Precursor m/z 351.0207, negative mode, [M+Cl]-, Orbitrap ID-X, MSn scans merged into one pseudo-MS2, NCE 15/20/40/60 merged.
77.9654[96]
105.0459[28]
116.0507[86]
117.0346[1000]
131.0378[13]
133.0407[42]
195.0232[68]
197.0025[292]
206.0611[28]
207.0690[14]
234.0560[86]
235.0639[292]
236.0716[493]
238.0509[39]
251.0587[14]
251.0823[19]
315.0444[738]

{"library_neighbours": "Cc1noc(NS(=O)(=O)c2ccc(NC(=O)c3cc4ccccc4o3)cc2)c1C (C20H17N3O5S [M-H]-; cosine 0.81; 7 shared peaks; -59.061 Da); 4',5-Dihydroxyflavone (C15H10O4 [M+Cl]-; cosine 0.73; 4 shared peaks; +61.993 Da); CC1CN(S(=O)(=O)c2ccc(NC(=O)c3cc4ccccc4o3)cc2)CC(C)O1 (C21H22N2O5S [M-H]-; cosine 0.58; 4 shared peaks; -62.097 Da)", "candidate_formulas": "C16H5FN6O (+1.3 ppm), C15H12N2O4S (-1.5 ppm), C8H15ClFN4O4P (+3.0 ppm), C8H14F5O5P (+4.4 ppm); 41 CHNOPSFCl formulas within 5 ppm", "formula": "C15H12N2O4S", "precursor_ion": "C15H12ClN2O4S-", "fragments": "315.0444 C15H11N2O4S-, 236.0716 C15H10NO2-, 234.0560 C15H8NO2-, 117.0346 C8H5O-, 77.9654 NO2S-", "neutral_losses": "ClH (hydrogen chloride) to 315.0444", "smiles": "NS(=O)(=O)c1ccc(Nc2cc(=O)oc3ccccc23)cc1", "name": "4-[(2-oxochromen-4-yl)amino]benzenesulfonamide"}
